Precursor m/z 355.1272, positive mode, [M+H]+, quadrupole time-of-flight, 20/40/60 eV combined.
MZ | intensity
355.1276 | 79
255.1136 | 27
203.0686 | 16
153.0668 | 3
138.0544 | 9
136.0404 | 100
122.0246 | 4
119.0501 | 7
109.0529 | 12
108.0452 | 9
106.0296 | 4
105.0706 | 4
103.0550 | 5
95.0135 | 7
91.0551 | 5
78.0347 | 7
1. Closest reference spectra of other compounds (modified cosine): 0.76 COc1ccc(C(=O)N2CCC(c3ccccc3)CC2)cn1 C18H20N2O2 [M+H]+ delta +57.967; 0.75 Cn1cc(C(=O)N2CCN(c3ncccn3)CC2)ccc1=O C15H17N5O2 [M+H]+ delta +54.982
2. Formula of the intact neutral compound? C17H17F3N2O3
3. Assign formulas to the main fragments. 203.0686 C10H10F3O+; 138.0544 C7H8NO2+
4. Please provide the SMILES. COc1ccc(C(=O)NCc2ccc(COCC(F)(F)F)cc2)cn1
